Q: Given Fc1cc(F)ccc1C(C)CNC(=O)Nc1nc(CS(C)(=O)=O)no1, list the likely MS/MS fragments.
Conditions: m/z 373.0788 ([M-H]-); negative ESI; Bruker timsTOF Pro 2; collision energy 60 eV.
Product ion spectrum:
63.963 ; intensité 36 O2S-
66.010 ; intensité 44 C2N3-
78.986 ; intensité 100 CH3O2S-
96.020 ; intensité 63 C3H2N3O-
97.028 ; intensité 39
102.973 ; intensité 8
117.997 ; intensité 23
176.014 ; intensité 24 C4H6N3O3S-
